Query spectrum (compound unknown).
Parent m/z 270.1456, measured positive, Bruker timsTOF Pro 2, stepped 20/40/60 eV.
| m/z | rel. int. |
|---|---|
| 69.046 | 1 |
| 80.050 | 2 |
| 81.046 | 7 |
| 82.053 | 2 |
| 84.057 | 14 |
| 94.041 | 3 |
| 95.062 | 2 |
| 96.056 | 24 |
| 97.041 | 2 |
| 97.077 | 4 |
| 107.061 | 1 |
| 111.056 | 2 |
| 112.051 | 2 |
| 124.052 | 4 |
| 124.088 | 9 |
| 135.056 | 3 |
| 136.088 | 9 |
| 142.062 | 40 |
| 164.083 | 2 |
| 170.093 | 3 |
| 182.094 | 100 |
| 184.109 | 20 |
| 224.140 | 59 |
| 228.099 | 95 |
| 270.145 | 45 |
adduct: [M+H]+
neutral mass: 269.1376
precursor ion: C12H20N3O4+
neutral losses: C3H6 (propene) to 228.099, CH2O2 (formic acid (or H2O + CO)) to 224.140, C4H8O2 (C4H8O2) to 182.094
formula: C12H19N3O4
smiles: CC(C)OCC(=O)Nc1cnn(C(C)(C)C(=O)O)c1
